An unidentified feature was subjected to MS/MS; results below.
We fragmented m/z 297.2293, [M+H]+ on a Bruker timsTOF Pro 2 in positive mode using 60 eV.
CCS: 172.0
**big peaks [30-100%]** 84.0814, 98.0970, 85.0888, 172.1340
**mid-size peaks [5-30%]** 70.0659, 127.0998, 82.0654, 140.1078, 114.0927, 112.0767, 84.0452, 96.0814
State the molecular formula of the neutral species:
C15H28N4O2
Annotated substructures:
methoxy, tertiary amine, morpholine
Best-matching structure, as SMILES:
CC1(C)CN(Cc2ncnn2CC(C)C)CC(COC)O1
Compound:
6-(methoxymethyl)-2,2-dimethyl-4-{[1-(2-methylpropyl)-1H-1,2,4-triazol-5-yl]methyl}morpholine
